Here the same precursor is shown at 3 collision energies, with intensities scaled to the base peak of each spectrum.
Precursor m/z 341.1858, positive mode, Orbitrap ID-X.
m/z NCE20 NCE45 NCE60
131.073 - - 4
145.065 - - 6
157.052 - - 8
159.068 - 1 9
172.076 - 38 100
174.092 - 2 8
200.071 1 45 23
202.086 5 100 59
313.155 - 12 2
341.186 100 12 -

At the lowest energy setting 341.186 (C20H25N2O3+) is the base peak; at the highest, 172.076 (C11H10NO+) is.
1. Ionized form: [M+H]+
2. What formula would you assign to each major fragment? 313.155 C18H21N2O3+; 202.086 C12H12NO2+; 200.071 C12H10NO2+; 172.076 C11H10NO+
3. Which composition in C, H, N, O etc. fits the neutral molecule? C20H24N2O3
4. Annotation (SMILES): COc1ccc2nc(C)c(C(=O)N3CCOCC4(CCC4)C3)cc2c1
